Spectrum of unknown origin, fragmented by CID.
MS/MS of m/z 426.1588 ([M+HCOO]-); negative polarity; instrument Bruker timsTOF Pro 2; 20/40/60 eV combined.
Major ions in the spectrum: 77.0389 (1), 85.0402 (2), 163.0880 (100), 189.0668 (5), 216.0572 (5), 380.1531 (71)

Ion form [M+HCOO]-; neutral M computed as 426.1588 - 44.9982 = 381.1606.
With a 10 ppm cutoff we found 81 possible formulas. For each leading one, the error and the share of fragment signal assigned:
C21H24N3O2P 0.0 ppm, 100%
C22H24ClN3O -0.5 ppm, 100%
C20H20FN5O2 +1.3 ppm, 100%
C23H19N5O +4.3 ppm, 100%
Explained-intensity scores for C20H20FN5O2 and C23H19N5O are indistinguishable; the molecular formula is C20H20FN5O2 (+1.3 ppm, RDBE 13).
Fragments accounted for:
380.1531 C20H19FN5O2-, loss of formic acid from the adduct (CH2O2)
189.0668 C10H9N2O2-, loss of C11H12FN3O2
163.0880 C9H11N2O-, loss of C12H10FN3O3
Cleavage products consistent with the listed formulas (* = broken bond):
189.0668 *C(=O)NCCNC(=O)c1ccccc1
163.0880 *NCCNC(=O)c1ccccc1
Structure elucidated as c1cccc(C(=O)NCCNC(=O)NCc2ccc(-n3ccnc3)c(F)c2)c1; its formula is C20H20FN5O2.
Isomeric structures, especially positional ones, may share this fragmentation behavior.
